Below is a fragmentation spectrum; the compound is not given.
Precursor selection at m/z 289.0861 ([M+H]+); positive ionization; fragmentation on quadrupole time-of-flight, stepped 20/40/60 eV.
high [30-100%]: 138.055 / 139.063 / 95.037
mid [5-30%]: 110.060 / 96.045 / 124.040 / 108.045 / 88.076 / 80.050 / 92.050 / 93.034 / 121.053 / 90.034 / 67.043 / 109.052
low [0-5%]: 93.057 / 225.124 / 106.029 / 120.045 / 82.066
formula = C11H16N2O5S
smiles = COc1cccc(NS(=O)(=O)N2CCOCC2)c1O
